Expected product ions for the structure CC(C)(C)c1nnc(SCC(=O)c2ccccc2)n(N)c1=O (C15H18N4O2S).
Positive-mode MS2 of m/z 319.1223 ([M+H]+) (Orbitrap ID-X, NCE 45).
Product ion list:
Large [> 30 %]:
105.0335 [C7H5O+],91.0542 [C7H7+]
Medium [5–30 %]:
291.1280 [C14H19N4OS+],119.0492 [C8H7O+],57.0699 [C4H9+],151.0213 [C8H7OS+]
Small [≤ 5 %]:
130.0308 [C3H6N4S+],123.0264 [C7H7S+]
